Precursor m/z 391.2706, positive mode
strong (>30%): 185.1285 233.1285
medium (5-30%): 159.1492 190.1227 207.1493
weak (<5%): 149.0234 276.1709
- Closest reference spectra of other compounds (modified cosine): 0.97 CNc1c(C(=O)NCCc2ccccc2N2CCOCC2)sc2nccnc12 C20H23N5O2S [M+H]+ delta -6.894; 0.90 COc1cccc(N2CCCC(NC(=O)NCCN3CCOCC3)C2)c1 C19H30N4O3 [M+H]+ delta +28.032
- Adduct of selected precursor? [M+H]+
- Candidate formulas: C21H34N4O3 (+0.6 ppm), C21H42O2S2 (+1.8 ppm), C20H38O7 (+4.0 ppm); 13 CHNOPSFCl formulas within 5 ppm
- Neutral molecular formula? C21H34N4O3
- Note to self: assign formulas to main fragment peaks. 276.1709 C15H22N3O2+, 233.1285 C13H17N2O2+, 207.1493 C12H19N2O+, 190.1227 C12H16NO+, 185.1285 C9H17N2O2+, 159.1492 C8H19N2O+
- Structure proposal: COc1ccccc1N1CCC(NC(=O)NCCN2CCOC(C)(C)C2)CC1
- MS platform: Orbitrap ID-X
- Which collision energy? NCE 30
